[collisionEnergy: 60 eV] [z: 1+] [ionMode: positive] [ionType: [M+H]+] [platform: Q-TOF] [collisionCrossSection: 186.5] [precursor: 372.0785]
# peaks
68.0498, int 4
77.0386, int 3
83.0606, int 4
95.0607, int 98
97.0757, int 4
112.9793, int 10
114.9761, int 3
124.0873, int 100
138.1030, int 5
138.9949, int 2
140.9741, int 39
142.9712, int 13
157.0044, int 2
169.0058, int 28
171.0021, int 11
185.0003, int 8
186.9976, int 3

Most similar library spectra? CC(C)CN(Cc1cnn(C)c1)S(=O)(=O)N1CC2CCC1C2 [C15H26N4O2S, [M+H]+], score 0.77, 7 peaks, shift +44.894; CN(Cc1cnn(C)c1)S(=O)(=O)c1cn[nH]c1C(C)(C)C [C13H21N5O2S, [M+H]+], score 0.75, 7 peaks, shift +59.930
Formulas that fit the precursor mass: C15H18ClN3O4S (+1.5 ppm), C11H14N7O6P (-8.3 ppm), C18H11F6NO (-8.8 ppm), C10H14N9O3PS (+9.2 ppm); 148 CHNOPSFCl formulas within 10 ppm
Which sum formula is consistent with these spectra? C15H18ClN3O4S
Which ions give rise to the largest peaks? 169.0058 C8H6ClO2+, 140.9741 C6H2ClO2+, 124.0873 C6H10N3+, 112.9793 C5H2ClO+, 95.0607 C5H7N2+
Are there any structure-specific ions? 77.0386 = phenyl
Putative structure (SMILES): CCN(Cc1cnn(C)c1)S(=O)(=O)c1cc2c(cc1Cl)OCCO2
